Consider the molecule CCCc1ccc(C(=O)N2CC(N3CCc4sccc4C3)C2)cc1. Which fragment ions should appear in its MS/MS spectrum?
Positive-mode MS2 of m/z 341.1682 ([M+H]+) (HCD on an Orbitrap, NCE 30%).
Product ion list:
[341.1675]=5, [312.1417]=3, [231.1494]=40, [178.0685]=60, [152.0528]=6, [147.0803]=100, [138.0371]=10, [111.0262]=2
